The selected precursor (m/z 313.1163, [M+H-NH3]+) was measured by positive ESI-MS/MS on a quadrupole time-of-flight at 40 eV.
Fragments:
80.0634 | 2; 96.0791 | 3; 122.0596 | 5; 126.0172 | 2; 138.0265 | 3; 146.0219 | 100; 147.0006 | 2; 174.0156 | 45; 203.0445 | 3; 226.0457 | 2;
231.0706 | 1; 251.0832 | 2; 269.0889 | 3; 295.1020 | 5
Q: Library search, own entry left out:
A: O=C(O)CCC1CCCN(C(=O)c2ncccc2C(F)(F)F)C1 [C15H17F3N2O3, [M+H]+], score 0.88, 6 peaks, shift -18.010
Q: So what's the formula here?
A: C15H18F3N3O2
Q: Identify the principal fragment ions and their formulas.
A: 269.0889 C13H12F3N2O+, 203.0445 C8H6F3N2O+, 174.0156 C7H3F3NO+, 146.0219 C6H3F3N+, 122.0596 C7H8NO+
Q: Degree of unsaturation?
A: 7
Q: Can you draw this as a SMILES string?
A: NC(=O)CC1CCCN(C(=O)c2ncccc2C(F)(F)F)CC1
Q: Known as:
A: 2-{1-[3-(trifluoromethyl)pyridine-2-carbonyl]azepan-4-yl}acetamide
